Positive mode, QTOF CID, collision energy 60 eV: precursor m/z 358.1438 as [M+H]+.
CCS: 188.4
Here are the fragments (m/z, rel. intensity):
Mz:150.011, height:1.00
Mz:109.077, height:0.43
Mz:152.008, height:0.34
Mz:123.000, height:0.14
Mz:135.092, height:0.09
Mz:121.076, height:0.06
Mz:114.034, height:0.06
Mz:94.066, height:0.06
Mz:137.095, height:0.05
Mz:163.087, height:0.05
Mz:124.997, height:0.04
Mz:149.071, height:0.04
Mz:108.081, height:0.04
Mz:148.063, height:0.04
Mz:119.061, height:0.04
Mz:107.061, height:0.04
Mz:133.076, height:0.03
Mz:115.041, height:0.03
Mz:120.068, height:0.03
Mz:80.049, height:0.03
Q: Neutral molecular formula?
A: C18H20ClN5O
Q: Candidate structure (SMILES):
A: Cc1c(C2CN(Cc3ccc(Cl)cc3C#N)CC2C(N)=O)cnn1C
Q: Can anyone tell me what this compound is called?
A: (3R,4S)-1-[(4-chloro-2-cyanophenyl)methyl]-4-(1,5-dimethyl-1H-pyrazol-4-yl)pyrrolidine-3-carboxamide
